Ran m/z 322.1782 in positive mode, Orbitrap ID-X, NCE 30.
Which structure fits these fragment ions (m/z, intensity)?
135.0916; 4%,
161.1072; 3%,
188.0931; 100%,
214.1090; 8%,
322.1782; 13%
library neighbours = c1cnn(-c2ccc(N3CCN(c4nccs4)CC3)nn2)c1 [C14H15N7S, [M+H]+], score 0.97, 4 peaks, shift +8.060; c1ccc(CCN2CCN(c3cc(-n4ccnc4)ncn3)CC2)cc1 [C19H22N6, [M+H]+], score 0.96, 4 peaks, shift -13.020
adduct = [M+H]+
candidate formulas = C14H20FN7O (-1.3 ppm), C14H28NO5P (+1.3 ppm), C17H19N7 (+2.3 ppm), C13H24FN3O5 (+2.9 ppm), C16H29ClFNS (+5.0 ppm); 14 CHNOPSFCl formulas within 5 ppm
formula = C17H19N7
smiles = c1ccc(CN2CCN(c3ccc(-n4cccn4)nn3)CC2)nc1
